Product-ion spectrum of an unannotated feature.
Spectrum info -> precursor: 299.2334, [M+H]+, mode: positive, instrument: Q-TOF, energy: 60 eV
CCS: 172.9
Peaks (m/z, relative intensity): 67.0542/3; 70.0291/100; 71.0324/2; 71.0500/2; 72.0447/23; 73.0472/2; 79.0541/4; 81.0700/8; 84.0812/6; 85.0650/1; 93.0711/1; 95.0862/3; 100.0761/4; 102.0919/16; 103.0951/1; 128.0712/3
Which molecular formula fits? C16H30N2O3. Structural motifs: urea, morpholine. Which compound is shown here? N-[(2-tert-butyloxan-3-yl)methyl]-3-methylmorpholine-4-carboxamide. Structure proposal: CC1COCCN1C(=O)NCC1CCCOC1C(C)(C)C.
